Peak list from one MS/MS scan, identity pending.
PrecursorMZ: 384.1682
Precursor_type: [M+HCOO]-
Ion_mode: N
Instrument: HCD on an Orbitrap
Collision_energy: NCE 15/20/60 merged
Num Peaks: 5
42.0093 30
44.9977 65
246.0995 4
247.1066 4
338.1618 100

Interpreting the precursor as [M+HCOO]- gives M = 384.1682 - 44.9982, i.e. 339.1700 Da.
Of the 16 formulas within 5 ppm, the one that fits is C18H21N5O2 (+1.4 ppm, RDBE 11).
Major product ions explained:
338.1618 C18H20N5O2-, loss of formic acid from the adduct (CH2O2)
246.0995 C11H12N5O2-, loss of C8H10O2
Which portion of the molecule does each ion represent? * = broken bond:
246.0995 *Oc1ccc(CNc2nnnn2C)cc1OCC
Formula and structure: C18H21N5O2; CCOc1cc(CNc2nnnn2C)ccc1OCc1ccccc1
